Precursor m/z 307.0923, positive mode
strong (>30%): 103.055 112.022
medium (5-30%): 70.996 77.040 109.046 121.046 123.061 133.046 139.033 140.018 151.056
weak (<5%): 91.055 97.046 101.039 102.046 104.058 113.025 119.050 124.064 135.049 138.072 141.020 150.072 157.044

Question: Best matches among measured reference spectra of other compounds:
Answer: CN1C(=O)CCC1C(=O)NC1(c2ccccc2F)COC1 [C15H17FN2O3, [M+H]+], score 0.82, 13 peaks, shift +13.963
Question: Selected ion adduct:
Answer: [M+H]+
Question: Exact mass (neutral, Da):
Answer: 306.0838
Question: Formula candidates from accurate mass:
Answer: C15H15FN2O2S (+3.9 ppm), C18H14N2OS (+7.6 ppm), C10H10N8O4 (+8.2 ppm), C12H11FN6O3 (-8.6 ppm), C13H23O2PS2 (-8.8 ppm); 65 CHNOPSFCl formulas within 10 ppm
Question: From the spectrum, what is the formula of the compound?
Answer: C15H15FN2O2S
Question: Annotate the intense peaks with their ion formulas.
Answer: 151.056 C9H8FO+, 150.072 C9H9FN+, 133.046 C9H6F+, 123.061 C8H8F+, 121.046 C8H6F+, 109.046 C7H6F+
Question: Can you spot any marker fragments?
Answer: 109.046 = fluorobenzyl
Question: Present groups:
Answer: amide; benzene ring; thiazole; aryl fluoride
Question: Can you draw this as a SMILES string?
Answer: Cc1nc(CC(=O)NC2(c3ccccc3F)COC2)cs1
Question: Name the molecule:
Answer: N-[3-(2-fluorophenyl)oxetan-3-yl]-2-(2-methyl-1,3-thiazol-4-yl)acetamide
Question: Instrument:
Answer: Bruker timsTOF Pro 2
Question: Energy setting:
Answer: 40 eV
Question: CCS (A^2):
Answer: 171.8
